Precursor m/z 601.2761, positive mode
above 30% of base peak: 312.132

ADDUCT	[2M+Na]+
NEUTRAL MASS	289.1426
FORMULA	C15H19N3O3
PRECURSOR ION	C30H38N6NaO6+
FRAGMENTS	312.132 C15H19N3NaO3+
INSTRUMENT	Bruker timsTOF Pro 2
COLLISION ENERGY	20/40/60 eV combined
CCS	236.5
